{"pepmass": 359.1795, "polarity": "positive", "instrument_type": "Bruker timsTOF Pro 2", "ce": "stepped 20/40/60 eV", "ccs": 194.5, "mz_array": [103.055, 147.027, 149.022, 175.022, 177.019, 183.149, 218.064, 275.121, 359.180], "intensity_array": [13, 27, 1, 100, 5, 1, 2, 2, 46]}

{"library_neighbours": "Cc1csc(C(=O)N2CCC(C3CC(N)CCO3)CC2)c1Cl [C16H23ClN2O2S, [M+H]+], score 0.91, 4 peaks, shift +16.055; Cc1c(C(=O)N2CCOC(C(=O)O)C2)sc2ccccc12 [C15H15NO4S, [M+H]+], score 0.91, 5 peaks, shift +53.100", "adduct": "[M+H]+", "neutral_mass": "358.1715", "formula": "C20H26N2O2S", "groups": "amide; tertiary amine; benzene ring; piperazine; thiophene", "smiles": "Cc1ccc2sc(C(=O)N3CCN(C4CCOCC4)CC3C)cc2c1"}
